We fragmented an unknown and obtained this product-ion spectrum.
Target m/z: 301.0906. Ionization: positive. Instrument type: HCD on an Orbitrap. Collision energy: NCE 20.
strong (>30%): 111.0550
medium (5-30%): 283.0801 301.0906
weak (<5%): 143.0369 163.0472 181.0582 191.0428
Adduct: [M+H]+
Neutral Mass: 300.0834
Precursor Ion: C12H12F3N4O2+
Fragments: 283.0801 C12H10F3N4O+; 111.0550 C5H7N2O+
Neutral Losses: H2O (water) to 283.0801
Formula: C12H11F3N4O2
Rdbe: 8
Groups: amide, pyridine, pyrazole, trifluoromethyl
Smiles: O=C(Cc1ccn(CC(F)(F)F)n1)Nc1ncccc1O
